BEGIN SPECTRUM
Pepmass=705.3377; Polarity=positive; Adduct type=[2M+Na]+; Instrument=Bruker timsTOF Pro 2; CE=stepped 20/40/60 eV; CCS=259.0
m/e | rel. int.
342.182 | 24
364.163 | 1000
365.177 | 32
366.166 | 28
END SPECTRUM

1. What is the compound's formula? C19H23N3O3
2. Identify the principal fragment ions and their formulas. 364.163 C19H23N3NaO3+
